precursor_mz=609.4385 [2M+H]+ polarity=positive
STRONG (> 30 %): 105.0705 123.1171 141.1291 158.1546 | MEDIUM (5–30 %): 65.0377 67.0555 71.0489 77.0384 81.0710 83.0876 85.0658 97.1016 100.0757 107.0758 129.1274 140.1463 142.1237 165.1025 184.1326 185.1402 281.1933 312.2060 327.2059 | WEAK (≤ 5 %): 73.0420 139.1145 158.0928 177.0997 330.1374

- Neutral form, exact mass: 304.2151
- Based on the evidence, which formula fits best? C18H28N2O2
- Exercise: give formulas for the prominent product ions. 142.1237 C8H16NO+; 141.1291 C9H17O+; 140.1463 C9H18N+; 105.0705 C8H9+; 100.0757 C5H10NO+; 97.1016 C7H13+; 83.0876 C6H11+; 81.0710 C6H9+
- What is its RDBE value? 6
- Structural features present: urea; benzene ring
- SMILES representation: C(NC(=O)NCC1CCCOC1C(C)C)c1ccccc1C
- Common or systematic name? 1-[(2-methylphenyl)methyl]-3-{[2-(propan-2-yl)oxan-3-yl]methyl}urea
- Which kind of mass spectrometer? Bruker timsTOF Pro 2
- Which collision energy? 60 eV
- CCS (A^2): 251.7
